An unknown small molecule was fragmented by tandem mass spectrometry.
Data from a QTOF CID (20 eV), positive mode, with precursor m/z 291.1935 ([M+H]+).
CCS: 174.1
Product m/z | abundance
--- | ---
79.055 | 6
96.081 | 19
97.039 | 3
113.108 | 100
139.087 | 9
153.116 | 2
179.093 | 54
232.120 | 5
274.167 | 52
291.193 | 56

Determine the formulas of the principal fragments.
274.167 C14H20N5O+; 179.093 C8H11N4O+; 139.087 C7H11N2O+; 113.108 C6H13N2+; 96.081 C6H10N+
Which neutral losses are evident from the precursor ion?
H3N (ammonia) to 274.167
Neutral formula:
C14H22N6O
Which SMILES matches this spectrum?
N(C(=O)N1CC2CCC2(N)C1)c1cc2n(n1)CCN(C)C2
